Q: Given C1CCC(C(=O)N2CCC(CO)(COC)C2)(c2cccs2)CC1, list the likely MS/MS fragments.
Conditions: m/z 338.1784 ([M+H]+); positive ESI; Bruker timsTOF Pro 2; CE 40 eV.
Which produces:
mzs = np.array([81.070,96.081,97.011,123.027,146.118,165.074])
intensities = np.array([71,32,1000,42,55,543])
CCS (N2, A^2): 176.7
